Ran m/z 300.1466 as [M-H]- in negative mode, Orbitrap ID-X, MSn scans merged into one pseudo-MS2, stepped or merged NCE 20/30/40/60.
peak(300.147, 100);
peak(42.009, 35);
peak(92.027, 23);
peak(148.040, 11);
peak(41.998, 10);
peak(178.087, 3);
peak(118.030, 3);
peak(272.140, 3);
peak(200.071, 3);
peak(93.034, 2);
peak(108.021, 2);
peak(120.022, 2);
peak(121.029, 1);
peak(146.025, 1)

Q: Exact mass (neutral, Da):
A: 301.1539
Q: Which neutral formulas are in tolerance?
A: C15H19N5O2 (0.0 ppm), C7H21ClFN9O (-0.9 ppm), C15H27NOS2 (+1.6 ppm), C12H20FN5O3 (-3.8 ppm); 11 CHNOPSFCl formulas within 5 ppm
Q: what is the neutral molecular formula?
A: C15H19N5O2
Q: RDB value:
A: 9
Q: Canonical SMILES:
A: CC(C)Oc1ccc(C(=O)N2CCC(c3nn[nH]n3)C2)cc1
